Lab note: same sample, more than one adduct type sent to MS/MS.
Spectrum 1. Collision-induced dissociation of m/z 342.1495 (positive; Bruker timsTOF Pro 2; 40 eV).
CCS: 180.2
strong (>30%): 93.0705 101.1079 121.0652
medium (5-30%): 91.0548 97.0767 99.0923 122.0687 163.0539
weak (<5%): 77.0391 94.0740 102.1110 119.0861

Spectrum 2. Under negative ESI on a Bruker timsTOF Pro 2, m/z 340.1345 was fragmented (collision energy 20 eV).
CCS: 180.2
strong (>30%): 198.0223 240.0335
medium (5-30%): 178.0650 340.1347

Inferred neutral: 341.1422 from 342.1495 as [M+H]+, 341.1418 from 340.1345 as [M-H]-
Question: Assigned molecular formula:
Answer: C15H23N3O4S
Question: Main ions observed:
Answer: from the [M+H]+ precursor, 121.0652 C8H9O+; 101.1079 C5H13N2+; 99.0923 C5H11N2+; 93.0705 C7H9+; 91.0548 C7H7+
Question: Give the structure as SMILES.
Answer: O=C(O)CC(NS(=O)(=O)N1CCN(C)CC1)c1ccc(C)cc1
